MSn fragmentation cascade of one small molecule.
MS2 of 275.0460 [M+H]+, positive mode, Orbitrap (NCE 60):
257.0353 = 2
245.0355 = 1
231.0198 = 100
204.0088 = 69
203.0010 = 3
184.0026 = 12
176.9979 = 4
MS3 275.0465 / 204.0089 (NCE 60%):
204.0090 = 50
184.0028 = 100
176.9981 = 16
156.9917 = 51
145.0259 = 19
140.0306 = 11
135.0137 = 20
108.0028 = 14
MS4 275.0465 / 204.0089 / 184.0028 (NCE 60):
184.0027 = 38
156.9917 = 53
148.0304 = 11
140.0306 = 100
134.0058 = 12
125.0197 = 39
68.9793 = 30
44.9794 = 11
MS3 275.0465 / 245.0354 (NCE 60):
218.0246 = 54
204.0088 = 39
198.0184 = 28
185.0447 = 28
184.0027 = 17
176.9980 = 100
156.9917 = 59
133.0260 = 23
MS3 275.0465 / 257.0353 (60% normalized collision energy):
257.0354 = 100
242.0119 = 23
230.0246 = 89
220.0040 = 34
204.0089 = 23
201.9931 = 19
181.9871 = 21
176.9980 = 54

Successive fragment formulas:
C11H10F3N2OS+, minus C3H5NO gives C8H5F3NS+, minus FH gives C8H4F2NS+
C11H10F3N2OS+, minus CH2O gives C10H8F3N2S+
C11H10F3N2OS+, minus H2O gives C11H8F3N2S+
Anyone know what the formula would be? C11H9F3N2OS
Putative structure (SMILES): OC1CN(c2nc3cc(C(F)(F)F)ccc3s2)C1
